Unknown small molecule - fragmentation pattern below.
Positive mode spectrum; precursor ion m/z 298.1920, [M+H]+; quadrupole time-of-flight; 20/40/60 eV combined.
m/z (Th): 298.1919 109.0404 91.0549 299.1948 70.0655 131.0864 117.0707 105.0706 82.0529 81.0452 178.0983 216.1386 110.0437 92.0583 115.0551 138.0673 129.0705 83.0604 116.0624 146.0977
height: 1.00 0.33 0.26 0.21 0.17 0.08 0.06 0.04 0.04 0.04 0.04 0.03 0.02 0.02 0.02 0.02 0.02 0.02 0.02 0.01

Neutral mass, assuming [M+H]+: 298.1920 - 1.0073 = 297.1847 Da.
Mass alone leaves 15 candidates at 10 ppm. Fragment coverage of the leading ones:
C15H24FN3O2 -1.8 ppm, 79%
C18H23N3O +2.1 ppm, 80%
C16H28NO2P -3.5 ppm, 44%
C11H20FN9 +7.2 ppm, 55%
C15H27N3OS -9.3 ppm, 78%
Equal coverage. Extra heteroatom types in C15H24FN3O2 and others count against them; C18H23N3O stands (+2.1 ppm, RDBE 9).
Breaking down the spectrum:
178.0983 C9H12N3O+, loss of C9H12
131.0864 C10H11+, loss of C8H13N3O
117.0707 C9H9+, loss of C9H15N3O
109.0404 C5H5N2O+, loss of C13H19N
105.0706 C8H9+, loss of C10H15N3O
91.0549 C7H7+, loss of C11H17N3O; benzyl/tropylium
82.0529 C4H6N2+, loss of C14H18NO
81.0452 C4H5N2+, loss of C14H19NO
70.0655 C4H8N+, loss of C14H16N2O; pyrrolinium (proline/pyrrolidine immonium)
Annotated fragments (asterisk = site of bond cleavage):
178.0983 *C1CCCN1C(=O)c1ccnn1C
131.0864 *C(*)C(CC)c1ccccc1
117.0707 *C(CC)c1ccccc1
109.0404 *C(=O)c1ccnn1C
We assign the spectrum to 1-methyl-5-[2-(1-phenylpropyl)pyrrolidine-1-carbonyl]-1H-pyrazole, formula C18H23N3O, SMILES CCC(c1ccccc1)C1CCCN1C(=O)c1ccnn1C.
